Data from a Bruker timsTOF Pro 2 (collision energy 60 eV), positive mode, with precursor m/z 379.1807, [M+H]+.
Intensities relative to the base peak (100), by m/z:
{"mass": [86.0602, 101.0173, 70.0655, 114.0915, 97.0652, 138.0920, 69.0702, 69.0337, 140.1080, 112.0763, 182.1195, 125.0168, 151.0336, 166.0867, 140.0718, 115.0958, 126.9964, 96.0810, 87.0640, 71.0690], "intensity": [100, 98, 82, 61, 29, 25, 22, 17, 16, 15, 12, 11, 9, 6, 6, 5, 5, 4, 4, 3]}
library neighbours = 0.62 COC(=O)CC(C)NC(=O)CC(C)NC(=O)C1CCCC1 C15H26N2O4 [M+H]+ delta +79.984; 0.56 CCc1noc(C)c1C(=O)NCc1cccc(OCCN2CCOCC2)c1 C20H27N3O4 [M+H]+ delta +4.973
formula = C18H26N4O3S
fragments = 138.0920 C8H12NO+, 114.0915 C6H12NO+, 101.0173 C3H5N2S+, 97.0652 C6H9O+, 86.0602 C4H8NO+, 70.0655 C4H8N+, 69.0702 C5H9+, 69.0337 C4H5O+
smiles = CC(CC(=O)N1CCCC1C(=O)Nc1nccs1)NC(=O)C1CCCC1
